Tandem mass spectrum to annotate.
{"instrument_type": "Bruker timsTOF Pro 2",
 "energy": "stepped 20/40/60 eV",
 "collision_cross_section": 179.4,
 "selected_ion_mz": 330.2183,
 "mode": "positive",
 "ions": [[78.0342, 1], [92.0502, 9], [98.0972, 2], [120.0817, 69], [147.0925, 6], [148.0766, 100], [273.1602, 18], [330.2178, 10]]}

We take [M+H]+, so the intact neutral weighs 330.2183 - 1.0073 = 329.2110 Da.
Note: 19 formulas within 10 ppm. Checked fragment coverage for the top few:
C19H27N3O2 +2.1 ppm, 100%
C14H28ClN7 +4.7 ppm, 97%
C12H24FN9O +6.8 ppm, 100%
C17H26F3N3 +9.5 ppm, 51%
Equal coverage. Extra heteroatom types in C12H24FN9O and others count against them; C19H27N3O2 stands (+2.1 ppm, RDBE 8).
So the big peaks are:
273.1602 C16H21N2O2+, loss of C3H7N
148.0766 C9H10NO+, loss of C10H18N2O
147.0925 C9H11N2+, loss of C10H17NO2
120.0817 C8H10N+, loss of C11H18N2O2
92.0502 C6H6N+, loss of C13H22N2O2
Matched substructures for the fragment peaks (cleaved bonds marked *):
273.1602 *C(=O)C1(NC(=O)CCCc2ccccn2)CCCCC1
148.0766 *C(=O)CCCc1ccccn1
120.0817 *CCCc1ccccn1
92.0502 *Cc1ccccn1
Annotation: C1CCCCC1(NC(=O)CCCc1ccccn1)C(=O)NCC=C, C19H27N3O2
